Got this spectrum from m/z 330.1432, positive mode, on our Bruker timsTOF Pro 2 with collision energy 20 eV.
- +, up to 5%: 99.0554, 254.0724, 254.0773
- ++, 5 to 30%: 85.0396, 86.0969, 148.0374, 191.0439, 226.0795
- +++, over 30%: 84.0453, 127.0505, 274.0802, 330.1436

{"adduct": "[M+H]+", "neutral_mass": "329.1351", "formula": "C15H18F3N3O2", "precursor_ion": "C15H19F3N3O2+", "fragments": "274.0802 C11H11F3N3O2+, 191.0439 C7H6F3N2O+, 148.0374 C6H5F3N+, 127.0505 C5H7N2O2+, 84.0453 C4H6NO+", "smiles": "CC(C)(C)N1CC(NC(=O)c2ccncc2C(F)(F)F)CC1=O"}
